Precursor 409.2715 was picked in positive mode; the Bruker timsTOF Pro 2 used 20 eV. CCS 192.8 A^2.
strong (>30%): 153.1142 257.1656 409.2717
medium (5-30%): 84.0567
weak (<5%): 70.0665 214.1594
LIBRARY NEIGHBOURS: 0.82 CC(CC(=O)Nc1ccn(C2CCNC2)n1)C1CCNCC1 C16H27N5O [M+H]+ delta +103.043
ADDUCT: [M+H]+
FORMULA: C23H32N6O
FRAGMENTS: 257.1656 C16H21N2O+, 153.1142 C7H13N4+, 84.0567 C3H6N3+, 70.0665 C4H8N+
SMILES: Cn1cnnc1C1CCCN1C(=O)NC1CCC2CN(Cc3ccccc3)CC2C1
